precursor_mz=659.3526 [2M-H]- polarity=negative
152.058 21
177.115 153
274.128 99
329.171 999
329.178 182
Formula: C16H22N6O2
Fragments: 177.115 C9H13N4-
Smiles: N(C(=O)N1CCN(c2ccnc(C)n2)CC1)c1c(CC)noc1C
Instrument: Bruker timsTOF Pro 2
Collision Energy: stepped 20/40/60 eV
Ccs: 262.6
